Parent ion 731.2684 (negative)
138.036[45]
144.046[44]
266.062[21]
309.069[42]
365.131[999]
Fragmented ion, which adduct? [2M-H]-. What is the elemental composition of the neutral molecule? C21H19FN2O3. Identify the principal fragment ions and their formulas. 144.046 C9H6NO-; 138.036 C7H5FNO-. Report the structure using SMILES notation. CC1(C)CC(NC(=O)c2c[nH]c(=O)c3ccccc23)c2ccc(F)cc2O1. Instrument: Bruker timsTOF Pro 2. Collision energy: 20/40/60 eV combined. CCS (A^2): 272.7.
